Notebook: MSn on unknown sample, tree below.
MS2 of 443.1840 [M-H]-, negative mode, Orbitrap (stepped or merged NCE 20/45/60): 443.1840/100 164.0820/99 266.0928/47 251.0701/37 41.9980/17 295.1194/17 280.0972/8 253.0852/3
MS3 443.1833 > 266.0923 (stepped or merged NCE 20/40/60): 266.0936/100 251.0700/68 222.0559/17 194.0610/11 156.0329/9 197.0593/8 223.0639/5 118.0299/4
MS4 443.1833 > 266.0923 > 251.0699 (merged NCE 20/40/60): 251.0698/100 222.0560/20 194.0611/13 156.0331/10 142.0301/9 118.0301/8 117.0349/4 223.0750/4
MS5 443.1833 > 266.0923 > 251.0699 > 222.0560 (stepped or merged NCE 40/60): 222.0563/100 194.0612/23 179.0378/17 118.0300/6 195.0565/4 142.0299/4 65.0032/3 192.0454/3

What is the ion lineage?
C24H23N6O3- -(C9H11N3O)-> C15H12N3O2- -(CH3)-> C14H9N3O2- -(HN2)-> C14H8NO2-
FORMULA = C24H24N6O3
SMILES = COc1ccc(-c2cc3nc4c(c(=O)n3[nH]2)CN(C(=O)c2n[nH]c3c2CCCC3)CC4)cc1
